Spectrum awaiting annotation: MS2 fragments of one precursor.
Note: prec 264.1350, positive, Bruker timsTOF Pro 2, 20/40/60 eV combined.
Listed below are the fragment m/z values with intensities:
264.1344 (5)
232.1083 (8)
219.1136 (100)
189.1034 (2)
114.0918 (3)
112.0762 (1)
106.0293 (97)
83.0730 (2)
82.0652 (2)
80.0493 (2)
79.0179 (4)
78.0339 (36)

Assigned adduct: [M+H]+. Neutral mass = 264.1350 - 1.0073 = 263.1277 Da.
For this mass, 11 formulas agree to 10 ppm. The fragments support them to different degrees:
C10H18FN3O4 -1.6 ppm, 47%
C13H17N3O3 +2.8 ppm, 100%
C7H18N7O2P +6.7 ppm, 62%
best_formula=C13H17N3O3 ppm_error=+2.8 rdbe=7
My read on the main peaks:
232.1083 C12H14N3O2+, loss of methanol (CH4O)
219.1136 C12H15N2O2+, loss of formamide (or NH3 + CO) (CH3NO)
114.0918 C6H12NO+, loss of C7H6N2O2
106.0293 C6H4NO+, loss of C7H14N2O2
79.0179 C5H3O+, loss of C8H15N3O2
78.0339 C5H4N+, loss of C8H14N2O3
Annotation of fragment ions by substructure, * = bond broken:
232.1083 *CC1(C(N)=O)CCCN1Cc1ccc(C#N)o1
219.1136 *C1(COC)CCCN1Cc1ccc(C#N)o1
114.0918 *N1CCCC1(*)COC
106.0293 *Cc1ccc(C#N)o1
In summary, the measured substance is COCC1(C(N)=O)CCCN1Cc1ccc(C#N)o1, of composition C13H17N3O3.
